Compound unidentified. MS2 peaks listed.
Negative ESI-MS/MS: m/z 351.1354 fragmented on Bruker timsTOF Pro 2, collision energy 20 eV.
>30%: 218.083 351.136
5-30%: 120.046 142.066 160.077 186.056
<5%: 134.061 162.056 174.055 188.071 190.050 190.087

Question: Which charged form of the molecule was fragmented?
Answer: [M-H]-
Question: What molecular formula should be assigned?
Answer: C20H20N2O4
Question: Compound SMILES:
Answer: O=C(Nc1ccc2c(c1)OCCCO2)C1CCN1C(=O)c1ccccc1
